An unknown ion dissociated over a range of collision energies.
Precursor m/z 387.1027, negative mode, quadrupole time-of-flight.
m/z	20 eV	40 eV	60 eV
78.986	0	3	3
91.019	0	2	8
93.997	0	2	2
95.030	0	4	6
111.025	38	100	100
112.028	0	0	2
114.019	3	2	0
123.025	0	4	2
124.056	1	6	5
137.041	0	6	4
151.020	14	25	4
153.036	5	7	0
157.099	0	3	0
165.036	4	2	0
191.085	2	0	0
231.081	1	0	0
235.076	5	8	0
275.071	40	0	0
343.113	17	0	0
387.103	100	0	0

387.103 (C16H20FN2O6S-) rules the low-energy spectrum, and 111.025 (C6H4FO-) rules the high-energy one.
1. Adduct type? [M-H]-
2. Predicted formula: C16H21FN2O6S
3. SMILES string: CS(=O)(=O)N1CCC(N(CC(=O)O)C(=O)COc2ccc(F)cc2)CC1
4. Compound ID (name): 2-[2-(4-fluorophenoxy)-N-(1-methanesulfonylpiperidin-4-yl)acetamido]acetic acid
